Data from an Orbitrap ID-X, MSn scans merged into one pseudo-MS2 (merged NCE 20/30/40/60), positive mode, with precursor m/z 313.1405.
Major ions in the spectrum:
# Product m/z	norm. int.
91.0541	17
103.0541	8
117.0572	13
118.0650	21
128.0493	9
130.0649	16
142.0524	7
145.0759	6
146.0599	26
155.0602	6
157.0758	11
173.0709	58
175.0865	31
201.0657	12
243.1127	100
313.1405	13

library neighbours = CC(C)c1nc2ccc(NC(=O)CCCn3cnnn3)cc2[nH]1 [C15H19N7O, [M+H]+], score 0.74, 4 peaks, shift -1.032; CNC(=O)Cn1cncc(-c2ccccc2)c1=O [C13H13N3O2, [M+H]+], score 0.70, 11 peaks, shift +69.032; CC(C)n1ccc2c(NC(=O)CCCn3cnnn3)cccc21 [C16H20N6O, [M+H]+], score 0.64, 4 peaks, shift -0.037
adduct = [M+H]+
candidate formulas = C15H16N6O2 (-0.8 ppm), C12H25O7P (-1.8 ppm), C13H26FO3PS (+2.5 ppm); 20 CHNOPSFCl formulas within 5 ppm
formula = C15H16N6O2
precursor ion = C15H17N6O2+
groups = amide, benzene ring, pyridine
smiles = Cc1cc(=O)[nH]c2cc(NC(=O)CCCn3cnnn3)ccc12
